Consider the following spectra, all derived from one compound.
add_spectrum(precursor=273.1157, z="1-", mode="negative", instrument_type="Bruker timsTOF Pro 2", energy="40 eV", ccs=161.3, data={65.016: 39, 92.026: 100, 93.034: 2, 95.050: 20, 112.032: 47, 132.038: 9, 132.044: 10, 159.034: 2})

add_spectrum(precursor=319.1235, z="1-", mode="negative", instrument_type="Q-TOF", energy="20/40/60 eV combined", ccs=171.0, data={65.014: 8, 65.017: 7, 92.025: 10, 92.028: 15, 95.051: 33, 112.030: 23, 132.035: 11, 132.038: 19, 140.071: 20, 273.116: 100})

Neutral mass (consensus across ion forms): 274.1230 from 273.1157 as [M-H]-; 274.1253 from 319.1235 as [M+HCOO]-
{"formula": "C11H16F2N4O2", "fragments": "from the [M-H]- precursor, 132.038 C4H4F2N3-, 112.032 C4H3FN3-, 95.050 C6H7O-, 92.026 C4H2N3-", "smiles": "O=C(NCC1CCCC1O)Nc1cnn(C(F)F)c1"}
